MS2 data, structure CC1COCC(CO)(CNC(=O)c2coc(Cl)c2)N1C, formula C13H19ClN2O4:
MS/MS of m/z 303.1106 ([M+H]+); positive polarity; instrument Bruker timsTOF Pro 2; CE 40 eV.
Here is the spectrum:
tall [30-100%]: 140.108 [C8H14NO+]; 128.974 [C5H2ClO2+]; 72.082 [C4H10N+] | medium [5-30%]: 102.092 [C5H12NO+]; 100.077 [C5H10NO+]; 86.097 [C5H12N+]; 84.082 [C5H10N+]; 82.066 [C5H8N+] | short [0-5%]: 158.118 [C8H16NO2+]; 144.102 [C7H14NO2+]; 128.107 [C7H14NO+]; 127.991 [C5H3ClNO+]; 112.112 [C7H14N+]; 81.071 [C6H9+]; 71.073 [C4H9N+]; 70.066 [C4H8N+]
